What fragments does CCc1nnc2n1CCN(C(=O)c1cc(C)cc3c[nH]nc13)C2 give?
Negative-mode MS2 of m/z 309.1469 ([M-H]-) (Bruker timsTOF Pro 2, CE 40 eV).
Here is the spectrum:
productMz = [130.0540, 131.0616, 173.0736, 174.0670, 185.0589, 200.0831]
h = [38, 1000, 37, 32, 27, 627]
annotation = ["C8H6N2-", "C8H7N2-", "C10H9N2O-", "C9H8N3O-", "", "C11H10N3O-"]
